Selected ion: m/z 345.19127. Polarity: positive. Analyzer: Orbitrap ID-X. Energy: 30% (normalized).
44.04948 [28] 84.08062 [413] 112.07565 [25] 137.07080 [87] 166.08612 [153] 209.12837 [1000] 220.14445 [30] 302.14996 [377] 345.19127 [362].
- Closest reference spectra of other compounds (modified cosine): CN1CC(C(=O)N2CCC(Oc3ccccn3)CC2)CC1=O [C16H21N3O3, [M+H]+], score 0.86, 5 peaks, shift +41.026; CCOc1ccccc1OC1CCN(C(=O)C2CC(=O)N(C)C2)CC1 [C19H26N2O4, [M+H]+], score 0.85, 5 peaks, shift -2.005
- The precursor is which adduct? [M+H]+
- Which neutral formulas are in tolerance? C15H30F2O4S (+2.1 ppm), C18H24N4O3 (-2.5 ppm), C11H30ClN6O2P (-4.8 ppm); 23 CHNOPSFCl formulas within 5 ppm
- Give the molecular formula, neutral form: C18H24N4O3
- Which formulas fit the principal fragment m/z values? 302.14996 C16H20N3O3+; 209.12837 C11H17N2O2+; 84.08062 C5H10N+
- Note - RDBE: 9
- Inferred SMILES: CN1CC(C(=O)N2CCC(COc3ccc(C4CC4)nn3)C2)CC1=O
